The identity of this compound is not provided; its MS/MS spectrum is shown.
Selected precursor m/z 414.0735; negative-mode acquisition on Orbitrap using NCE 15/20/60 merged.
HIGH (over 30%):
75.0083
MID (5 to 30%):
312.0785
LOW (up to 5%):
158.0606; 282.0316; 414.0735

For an [M-H]- ion, the uncharged species has mass 414.0735 + 1.0073 = 415.0808 Da.
formula_candidates=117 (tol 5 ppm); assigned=C21H18ClNO6; error=-3.6 ppm; rdbe=13
Going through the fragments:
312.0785 C18H15ClNO2-, loss of C3H2O4
282.0316 C16H9ClNO2-, loss of C5H8O4
75.0083 C2H3O3-, loss of C19H14ClNO3
Final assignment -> acemetacin, C21H18ClNO6, c1cc(OC)cc2c(CC(=O)OCC(=O)O)c(C)n(C(=O)c3ccc(Cl)cc3)c12
